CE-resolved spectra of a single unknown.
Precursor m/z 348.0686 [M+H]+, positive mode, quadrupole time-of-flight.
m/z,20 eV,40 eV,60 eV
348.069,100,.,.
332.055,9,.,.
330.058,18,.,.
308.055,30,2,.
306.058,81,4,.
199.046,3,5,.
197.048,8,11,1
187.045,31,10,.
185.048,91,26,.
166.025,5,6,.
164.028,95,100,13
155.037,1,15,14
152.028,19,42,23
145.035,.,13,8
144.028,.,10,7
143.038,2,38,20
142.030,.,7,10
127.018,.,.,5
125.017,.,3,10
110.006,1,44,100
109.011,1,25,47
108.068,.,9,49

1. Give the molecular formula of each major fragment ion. 330.058 C15H13ClN5S+, 306.058 C13H13ClN5S+, 197.048 C9H10ClN2O+, 185.048 C8H10ClN2O+, 164.028 C7H6N3S+, 155.037 C7H8ClN2+, 152.028 C6H6N3S+, 143.038 C6H8ClN2+
2. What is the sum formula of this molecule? C15H14ClN5OS
3. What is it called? N-[4-chloro-3-({[3-(thiophen-2-yl)-1H-1,2,4-triazol-5-yl]methyl}amino)phenyl]acetamide
4. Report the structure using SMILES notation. CC(=O)Nc1ccc(Cl)c(NCc2nc(-c3cccs3)n[nH]2)c1
